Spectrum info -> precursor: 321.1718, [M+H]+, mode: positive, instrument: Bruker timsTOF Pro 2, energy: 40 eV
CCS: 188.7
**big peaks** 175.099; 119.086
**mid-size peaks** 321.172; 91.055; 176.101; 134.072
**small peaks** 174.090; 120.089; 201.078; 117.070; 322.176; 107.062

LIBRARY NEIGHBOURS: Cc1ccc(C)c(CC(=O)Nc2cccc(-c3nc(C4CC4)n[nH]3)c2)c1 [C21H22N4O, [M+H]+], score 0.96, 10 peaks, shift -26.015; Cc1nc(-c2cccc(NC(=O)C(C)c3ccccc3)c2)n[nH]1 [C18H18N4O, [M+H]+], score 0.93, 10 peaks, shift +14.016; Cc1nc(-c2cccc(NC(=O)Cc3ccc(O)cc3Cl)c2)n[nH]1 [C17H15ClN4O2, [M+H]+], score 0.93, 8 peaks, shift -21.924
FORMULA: C19H20N4O
FRAGMENTS: 201.078 C10H9N4O+; 175.099 C9H11N4+; 119.086 C9H11+; 117.070 C9H9+; 91.055 C7H7+
GROUPS: amide, benzene ring
SMILES: CCc1ccc(CC(=O)Nc2cccc(-c3n[nH]c(C)n3)c2)cc1
